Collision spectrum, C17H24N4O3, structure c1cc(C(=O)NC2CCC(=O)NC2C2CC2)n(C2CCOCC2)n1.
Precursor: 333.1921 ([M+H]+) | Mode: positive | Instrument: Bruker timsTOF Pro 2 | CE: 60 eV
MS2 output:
s (>30%): 95.0242 [C4H3N2O+]
m (5-30%): 110.0978 [C7H12N+] 77.0399 [C6H5+] 138.0900 96.0816 [C6H10N+] 94.0653 [C6H8N+] 82.0299 [C4H4NO+]
w (<5%): 69.0333 [C4H5O+] 82.0648 [C5H8N+] 119.0725 190.0956 95.0732 [C6H9N+] 105.0452 [C6H5N2+] 95.0869 [C7H11+] 103.0551 [C8H7+] 149.0732 [C8H9N2O+] 111.0816 [C7H11O+] 91.0558 [C7H7+]
Collision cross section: 186.4
